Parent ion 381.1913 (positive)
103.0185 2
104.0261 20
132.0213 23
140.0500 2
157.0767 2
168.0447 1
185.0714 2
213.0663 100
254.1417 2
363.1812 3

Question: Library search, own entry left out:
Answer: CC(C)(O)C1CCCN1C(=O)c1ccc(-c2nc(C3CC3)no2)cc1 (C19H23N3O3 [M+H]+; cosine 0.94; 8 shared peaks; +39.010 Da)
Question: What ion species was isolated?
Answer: [M+H]+
Question: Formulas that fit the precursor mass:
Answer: C16H24F4N4O2 (+1.3 ppm), C21H24N4O3 (-2.1 ppm), C14H29F4N2O3P (-3.1 ppm), C21H29FO3S (+4.9 ppm), C17H30ClFN2O4 (-10.0 ppm); 69 CHNOPSFCl formulas within 10 ppm
Question: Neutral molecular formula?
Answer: C21H24N4O3
Question: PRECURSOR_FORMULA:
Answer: C21H25N4O3+
Question: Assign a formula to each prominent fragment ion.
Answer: 213.0663 C12H9N2O2+
Question: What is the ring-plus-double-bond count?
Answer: 12
Question: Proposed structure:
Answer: O=C1CC(C2CCCCN2C(=O)c2ccc(-c3nc(C4CC4)no3)cc2)CN1
Question: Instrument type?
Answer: Bruker timsTOF Pro 2
Question: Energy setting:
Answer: 40 eV
Question: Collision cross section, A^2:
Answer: 201.4
